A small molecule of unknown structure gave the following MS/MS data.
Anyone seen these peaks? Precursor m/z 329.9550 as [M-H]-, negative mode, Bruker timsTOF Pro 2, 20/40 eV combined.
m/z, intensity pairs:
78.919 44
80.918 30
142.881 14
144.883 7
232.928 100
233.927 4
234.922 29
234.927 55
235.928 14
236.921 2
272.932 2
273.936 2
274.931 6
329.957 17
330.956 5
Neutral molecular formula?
C10H10BrN3O3S
Structure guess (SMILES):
Cc1nc(NS(=O)(=O)c2ccc(C)c(Br)c2)no1
